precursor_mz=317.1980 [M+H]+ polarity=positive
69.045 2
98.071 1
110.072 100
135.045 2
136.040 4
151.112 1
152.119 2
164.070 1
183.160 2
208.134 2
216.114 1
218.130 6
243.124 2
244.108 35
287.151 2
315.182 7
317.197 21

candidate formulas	C17H24N4O2 (+2.5 ppm), C16H29ClN2O2 (-3.3 ppm), C14H28N4O2S (-8.1 ppm); 18 CHNOPSFCl formulas within 10 ppm
formula	C17H24N4O2
smiles	Cc1ccc(OCc2nnc(C)n2C)c(C(=O)NCC(C)C)c1
name	2-[(4,5-dimethyl-4H-1,2,4-triazol-3-yl)methoxy]-5-methyl-N-(2-methylpropyl)benzamide
instrument	Bruker timsTOF Pro 2
collision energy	20/40/60 eV combined
ccs	182.9
